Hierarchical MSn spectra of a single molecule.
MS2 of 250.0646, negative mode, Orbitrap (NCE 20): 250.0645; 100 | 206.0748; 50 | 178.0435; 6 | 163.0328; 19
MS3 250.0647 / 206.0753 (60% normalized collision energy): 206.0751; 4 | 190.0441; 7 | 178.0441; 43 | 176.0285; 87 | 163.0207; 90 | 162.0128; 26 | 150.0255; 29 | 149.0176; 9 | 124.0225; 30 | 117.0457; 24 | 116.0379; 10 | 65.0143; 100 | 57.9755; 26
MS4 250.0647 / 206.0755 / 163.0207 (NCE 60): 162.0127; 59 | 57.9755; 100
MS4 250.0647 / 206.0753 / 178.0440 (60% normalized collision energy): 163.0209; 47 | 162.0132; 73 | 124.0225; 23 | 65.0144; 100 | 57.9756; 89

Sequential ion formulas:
C11H12N3O2S-, minus CO2 gives C10H12N3S-, minus C3H7 gives C7H5N3S-
C11H12N3O2S-, minus CO2 gives C10H12N3S-, minus C2H4 gives C8H8N3S-
Adduct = [M-H]-
Formula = C11H13N3O2S
Smiles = Cc1sc2ncnc(NC(C)C(=O)O)c2c1C
